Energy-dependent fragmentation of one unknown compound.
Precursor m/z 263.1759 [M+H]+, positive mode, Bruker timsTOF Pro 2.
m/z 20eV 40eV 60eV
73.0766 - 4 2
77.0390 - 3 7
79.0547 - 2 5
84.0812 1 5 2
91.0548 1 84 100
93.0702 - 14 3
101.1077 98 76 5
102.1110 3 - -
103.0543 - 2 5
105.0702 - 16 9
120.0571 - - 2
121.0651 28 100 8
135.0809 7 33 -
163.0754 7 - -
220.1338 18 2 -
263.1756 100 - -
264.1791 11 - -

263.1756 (C15H23N2O2+) is most intense at low collision energy but is overtaken by 91.0548 (C7H7+) at high collision energy.
FRAGMENTS: 220.1338 C13H18NO2+, 135.0809 C9H11O+, 121.0651 C8H9O+, 105.0702 C8H9+, 101.1077 C5H13N2+, 93.0702 C7H9+, 91.0548 C7H7+
FORMULA: C15H22N2O2
SMILES: C(=O)(CCc1ccccc1OC)N1CCCNCC1
